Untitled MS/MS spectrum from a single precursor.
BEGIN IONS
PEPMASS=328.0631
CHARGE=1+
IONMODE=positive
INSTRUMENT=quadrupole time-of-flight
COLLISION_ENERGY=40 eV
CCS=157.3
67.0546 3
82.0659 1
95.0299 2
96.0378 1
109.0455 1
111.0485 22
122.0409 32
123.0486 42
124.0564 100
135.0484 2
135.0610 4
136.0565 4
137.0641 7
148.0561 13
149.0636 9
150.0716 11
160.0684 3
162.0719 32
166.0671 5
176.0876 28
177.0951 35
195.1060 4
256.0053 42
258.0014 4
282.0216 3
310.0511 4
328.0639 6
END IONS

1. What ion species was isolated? [M+H]+
2. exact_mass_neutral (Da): 327.0552
3. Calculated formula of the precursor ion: C12H14F4NO3S+
4. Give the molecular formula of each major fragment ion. 310.0511 C12H12F4NO2S+; 258.0014 C10H6F2NO3S+; 256.0053 C8H6F4NO2S+; 195.1060 C11H14FNO+; 177.0951 C11H12FN+; 162.0719 C10H9FN+; 150.0716 C9H9FN+; 148.0561 C9H7FN+
5. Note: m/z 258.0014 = C10H6F2NO3S+
6. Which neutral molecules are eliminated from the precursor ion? H2O (water) to 310.0511
7. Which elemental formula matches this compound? C12H13F4NO3S
8. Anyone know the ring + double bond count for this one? 5
9. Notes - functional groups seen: alcohol, aniline nitrogen, benzene ring, piperidine, trifluoromethyl, aryl fluoride
10. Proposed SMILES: O=S(=O)(c1cc(F)ccc1N1CCC(O)CC1)C(F)(F)F
